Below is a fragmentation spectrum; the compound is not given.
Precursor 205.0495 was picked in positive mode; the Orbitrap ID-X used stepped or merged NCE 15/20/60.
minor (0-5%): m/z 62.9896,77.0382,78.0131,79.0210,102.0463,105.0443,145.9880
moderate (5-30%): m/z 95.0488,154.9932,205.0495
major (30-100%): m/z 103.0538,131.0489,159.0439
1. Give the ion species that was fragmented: [M+H]+
2. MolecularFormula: C11H8O4
3. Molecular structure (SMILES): O=C(O)Cc1cc2ccccc2c(=O)o1
4. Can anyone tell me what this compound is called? 2-(1-oxo-1H-isochromen-3-yl)acetic acid
